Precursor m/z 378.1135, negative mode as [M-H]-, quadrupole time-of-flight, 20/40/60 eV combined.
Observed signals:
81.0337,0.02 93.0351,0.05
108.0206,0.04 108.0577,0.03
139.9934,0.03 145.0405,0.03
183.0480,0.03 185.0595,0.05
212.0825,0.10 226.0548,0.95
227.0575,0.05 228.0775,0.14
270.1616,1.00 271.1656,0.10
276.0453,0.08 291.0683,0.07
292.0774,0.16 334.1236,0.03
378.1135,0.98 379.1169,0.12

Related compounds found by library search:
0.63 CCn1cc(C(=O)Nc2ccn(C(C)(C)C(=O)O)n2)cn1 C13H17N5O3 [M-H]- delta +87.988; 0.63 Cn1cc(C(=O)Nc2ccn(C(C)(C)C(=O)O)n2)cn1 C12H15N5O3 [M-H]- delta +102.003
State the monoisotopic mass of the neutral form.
379.1202
Q: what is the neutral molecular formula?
C17H21N3O5S
Structure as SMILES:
CC(C)S(=O)(=O)c1ccc(C(=O)Nc2ccn(C(C)(C)C(=O)O)n2)cc1
